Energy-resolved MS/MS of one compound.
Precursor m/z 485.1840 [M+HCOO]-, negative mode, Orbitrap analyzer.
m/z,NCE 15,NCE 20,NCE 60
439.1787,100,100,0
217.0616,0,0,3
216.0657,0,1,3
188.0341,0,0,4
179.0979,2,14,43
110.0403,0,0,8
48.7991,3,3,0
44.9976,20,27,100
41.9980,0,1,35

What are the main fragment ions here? 439.1787 C23H24FN4O4-, 41.9980 CNO-
Elemental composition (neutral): C23H25FN4O4
Molecular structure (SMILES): O=C(NC1CC(=O)N(c2ccc3c(c2)OCCO3)C1)N1CCN(c2ccc(F)cc2)CC1
